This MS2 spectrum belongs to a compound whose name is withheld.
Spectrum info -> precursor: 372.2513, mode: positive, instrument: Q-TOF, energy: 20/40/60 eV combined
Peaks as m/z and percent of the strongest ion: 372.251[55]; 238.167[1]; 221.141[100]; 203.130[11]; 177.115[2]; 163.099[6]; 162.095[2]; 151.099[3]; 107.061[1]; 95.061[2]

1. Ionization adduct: [M+H]+
2. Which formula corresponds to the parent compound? C19H29N7O
3. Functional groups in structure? alcohol, secondary amine, aniline nitrogen, pyrrolidine, pyrazole, pyrimidine
4. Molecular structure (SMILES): CN(C)c1cc(N2CC(O)CC2CNCc2cc(C3CCC3)[nH]n2)ncn1
